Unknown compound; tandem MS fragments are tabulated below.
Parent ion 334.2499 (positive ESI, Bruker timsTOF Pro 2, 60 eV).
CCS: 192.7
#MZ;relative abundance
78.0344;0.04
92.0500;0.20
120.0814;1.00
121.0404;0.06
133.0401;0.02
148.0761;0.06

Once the [M+H]+ adduct is accounted for, M = 334.2499 - 1.0073 = 333.2426 Da.
10 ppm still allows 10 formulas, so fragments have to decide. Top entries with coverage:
C12H31N9S +0.9 ppm, 0%
C19H31N3O2 +3.0 ppm, 100%
C14H32ClN7 +5.6 ppm, 10%
C24H31N -9.1 ppm, 90%
Evidence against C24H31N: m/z 148.0761 is matched only by C9H10NO+ from C19H31N3O2.
Taking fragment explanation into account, C19H31N3O2 ranks highest (+3.0 ppm; RDBE 6).
My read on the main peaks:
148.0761 C9H10NO+, loss of C10H22N2O
120.0814 C8H10N+, loss of C11H22N2O2
92.0500 C6H6N+, loss of C13H26N2O2
78.0344 C5H4N+, loss of C14H28N2O2
Fragment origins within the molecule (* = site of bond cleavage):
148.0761 *C(=O)CCCc1ccccn1
120.0814 *CCCc1ccccn1
92.0500 *Cc1ccccn1
78.0344 *c1ccccn1
Identified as CC(C)(C)C(O)CN1CCN(C(=O)CCCc2ccccn2)CC1 (molecular formula C19H31N3O2).
